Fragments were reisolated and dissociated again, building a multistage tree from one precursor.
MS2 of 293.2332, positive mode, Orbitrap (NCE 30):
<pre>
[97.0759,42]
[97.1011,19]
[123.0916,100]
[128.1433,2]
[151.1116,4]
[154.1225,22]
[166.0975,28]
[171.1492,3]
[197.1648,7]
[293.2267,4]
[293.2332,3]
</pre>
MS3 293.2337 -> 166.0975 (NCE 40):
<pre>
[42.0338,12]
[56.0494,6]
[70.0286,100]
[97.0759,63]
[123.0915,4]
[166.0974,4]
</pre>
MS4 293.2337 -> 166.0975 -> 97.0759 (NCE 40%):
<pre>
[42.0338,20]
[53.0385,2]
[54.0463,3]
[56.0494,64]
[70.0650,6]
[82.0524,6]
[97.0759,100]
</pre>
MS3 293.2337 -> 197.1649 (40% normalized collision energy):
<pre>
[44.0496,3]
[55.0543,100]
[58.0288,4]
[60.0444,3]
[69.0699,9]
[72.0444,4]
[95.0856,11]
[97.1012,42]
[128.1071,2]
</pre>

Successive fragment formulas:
C16H29N4O+ -(C8H17N)-> C8H12N3O+ -(C3H3NO)-> C5H9N2+
C16H29N4O+ -(C5H8N2)-> C11H21N2O+
ADDUCT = [M+H]+
FORMULA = C16H28N4O
SMILES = Cc1c(C(C)NC(=O)N(C)CC2CCCCC2)cnn1C
